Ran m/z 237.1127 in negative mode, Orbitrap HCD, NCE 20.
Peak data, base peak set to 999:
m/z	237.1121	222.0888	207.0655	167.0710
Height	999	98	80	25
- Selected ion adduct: [M-H]-
- Monoisotopic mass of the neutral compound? 238.1205
- Suggest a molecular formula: C13H18O4
- Give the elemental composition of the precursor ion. C13H17O4-
- Chemical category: Organic oxygen compounds > Organooxygen compounds > Carbonyl compounds
- NPClassifier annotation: Polyketides / Phloroglucinols
- Structural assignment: CCCC(=O)c1c(OC)cc(O)c(CC)c1O
- Proper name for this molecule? Deoxyphomalone
